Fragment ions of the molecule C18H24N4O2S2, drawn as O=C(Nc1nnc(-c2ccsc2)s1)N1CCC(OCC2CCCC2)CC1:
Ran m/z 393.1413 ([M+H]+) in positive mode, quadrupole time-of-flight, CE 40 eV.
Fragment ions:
84.0815	15.7 C5H10N+
110.0066	3.6
128.0716	5.1 C6H10NO2+
184.1708	3.7 C11H22NO+
209.9800	100.0 C7H4N3OS2+
